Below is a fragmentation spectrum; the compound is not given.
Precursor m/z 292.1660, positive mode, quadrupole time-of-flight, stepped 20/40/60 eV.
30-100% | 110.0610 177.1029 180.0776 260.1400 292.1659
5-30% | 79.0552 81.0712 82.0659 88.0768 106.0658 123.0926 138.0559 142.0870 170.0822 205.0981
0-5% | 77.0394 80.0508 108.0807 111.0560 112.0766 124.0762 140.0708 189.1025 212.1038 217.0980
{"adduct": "[M+H]+", "formula": "C15H21N3O3", "smiles": "C=C1CC(C)(c2noc(C3CC(=O)N(CCOC)C3)n2)C1"}
